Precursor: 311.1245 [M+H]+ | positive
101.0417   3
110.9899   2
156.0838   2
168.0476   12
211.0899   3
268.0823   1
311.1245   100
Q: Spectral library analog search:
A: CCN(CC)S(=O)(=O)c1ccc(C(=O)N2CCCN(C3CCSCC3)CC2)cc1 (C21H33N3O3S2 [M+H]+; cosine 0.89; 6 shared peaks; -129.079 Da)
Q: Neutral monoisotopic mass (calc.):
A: 310.1174
Q: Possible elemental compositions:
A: C15H22N2OS2 (-0.4 ppm), C10H15ClN10 (+0.8 ppm), C20H16F2O (+1.0 ppm), C13H24FO3PS (+1.4 ppm), C12H23O7P (-3.0 ppm); 22 CHNOPSFCl formulas within 5 ppm
Q: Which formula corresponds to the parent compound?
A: C15H22N2OS2
Q: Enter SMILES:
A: O=C(c1cccs1)N1CCCN(C2CCSCC2)CC1
Q: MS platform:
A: Orbitrap ID-X
Q: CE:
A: NCE 20
